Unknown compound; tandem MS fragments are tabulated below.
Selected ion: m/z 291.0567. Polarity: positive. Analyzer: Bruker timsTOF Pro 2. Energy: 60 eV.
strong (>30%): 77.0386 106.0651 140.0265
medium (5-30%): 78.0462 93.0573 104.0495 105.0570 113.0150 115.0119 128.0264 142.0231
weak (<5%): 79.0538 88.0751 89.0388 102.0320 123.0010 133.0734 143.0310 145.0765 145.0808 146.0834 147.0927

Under [M+H]+, neutral M equals 291.0567 - 1.0073 = 290.0494 Da.
Mass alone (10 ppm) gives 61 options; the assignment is C11H15ClN2O3S, error +0.8 ppm, RDBE 5.
Explaining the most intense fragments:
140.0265 C7H7ClN+, loss of C4H9NO3S
113.0150 C6H6Cl+, loss of C5H10N2O3S
106.0651 C7H8N+, loss of C4H8ClNO3S
104.0495 C7H6N+, loss of C4H10ClNO3S
77.0386 C6H5+, loss of C5H11ClN2O3S; phenyl
Interpreted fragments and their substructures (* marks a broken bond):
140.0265 *Nc1ccc(C)c(Cl)c1
113.0150 *c1ccc(*)c(Cl)c1
106.0651 *Nc1ccc(C)c(*)c1
104.0495 *Nc1ccc(C)c(*)c1
Taken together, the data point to Cc1ccc(NS(=O)(=O)N2CCOCC2)cc1Cl (C11H15ClN2O3S).
